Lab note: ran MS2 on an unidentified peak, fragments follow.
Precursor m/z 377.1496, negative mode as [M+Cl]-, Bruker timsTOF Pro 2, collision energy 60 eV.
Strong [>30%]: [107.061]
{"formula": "C17H22N6O2", "groups": "urea, pyridine, piperidine", "smiles": "Cc1cc(NC(=O)NC2CCN(c3nccn(C)c3=O)CC2)ccn1"}
